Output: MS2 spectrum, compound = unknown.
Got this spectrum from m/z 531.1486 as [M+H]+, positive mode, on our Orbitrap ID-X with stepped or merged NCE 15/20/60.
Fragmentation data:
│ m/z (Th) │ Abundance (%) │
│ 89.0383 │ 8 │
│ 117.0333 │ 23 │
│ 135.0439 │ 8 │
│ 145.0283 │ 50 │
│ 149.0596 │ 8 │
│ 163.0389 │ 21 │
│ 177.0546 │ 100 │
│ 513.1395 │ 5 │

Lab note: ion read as [M+H]+, so M = 531.1486 - 1.0073 = 530.1413 Da.
Even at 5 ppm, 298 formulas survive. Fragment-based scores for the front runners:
C21H26F4O11 +0.4 ppm, 98%
C32H28Cl2O3 -0.4 ppm, 98%
C26H26O12 -2.1 ppm, 100%
Chosen: C26H26O12. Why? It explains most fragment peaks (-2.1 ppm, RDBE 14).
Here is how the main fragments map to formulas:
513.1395 C26H25O11+, loss of water (H2O)
177.0546 C10H9O3+, loss of C16H18O9
163.0389 C9H7O3+, loss of C17H20O9; caffeoyl acylium
149.0596 C9H9O2+, loss of C17H18O10
145.0283 C9H5O2+, loss of C17H22O10
135.0439 C8H7O2+, loss of C18H20O10
117.0333 C8H5O+, loss of C18H22O11
89.0383 C7H5+, loss of C19H22O12
Give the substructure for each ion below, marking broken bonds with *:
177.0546 *C(=O)C=Cc1ccc(OC)c(O)c1
163.0389 *C(=O)C=Cc1ccc(O)c(O)c1
149.0596 *C=Cc1ccc(OC)c(O)c1
135.0439 *C=Cc1ccc(O)c(O)c1
What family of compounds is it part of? Organic oxygen compounds > Organooxygen compounds > Alcohols and polyols
Annotation: COc1ccc(C=CC(=O)OC2C(O)CC(O)(C(=O)O)CC2OC(=O)C=Cc2ccc(O)c(O)c2)cc1O, C26H26O12
